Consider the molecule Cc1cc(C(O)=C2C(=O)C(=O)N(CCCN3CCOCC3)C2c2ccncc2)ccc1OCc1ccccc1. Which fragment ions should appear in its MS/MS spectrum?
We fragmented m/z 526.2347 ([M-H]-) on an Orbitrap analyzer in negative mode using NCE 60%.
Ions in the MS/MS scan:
{65.998 → 9; 102.035 → 32; 106.042 → 4; 107.050 → 100; 145.040 → 11; 148.040 → 4; 158.025 → 2; 171.020 → 2; 173.035 → 16; 184.077 → 4; 188.059 → 3; 197.097 → 3; 201.030 → 3; 208.077 → 2; 215.046 → 5; 221.084 → 3; 235.088 → 6; 236.072 → 4; 279.078 → 6; 307.072 → 7}
